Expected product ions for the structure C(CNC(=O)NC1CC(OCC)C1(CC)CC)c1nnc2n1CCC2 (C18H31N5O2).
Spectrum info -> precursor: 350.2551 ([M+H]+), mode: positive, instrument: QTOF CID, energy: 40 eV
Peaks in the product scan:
[123.080,28] <C8H11O+>
[124.088,74] <C6H10N3+>
[136.088,164] <C7H10N3+>
[153.114,99] <C7H13N4+>
[179.094,999] <C8H11N4O+>
Collision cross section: 194.7
